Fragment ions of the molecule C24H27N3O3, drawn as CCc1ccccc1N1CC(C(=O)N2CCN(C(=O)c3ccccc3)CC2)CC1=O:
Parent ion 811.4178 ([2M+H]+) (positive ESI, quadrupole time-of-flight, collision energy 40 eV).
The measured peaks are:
#1 406.213	100
#2 273.123	19
#3 134.097	9
#4 105.034	4
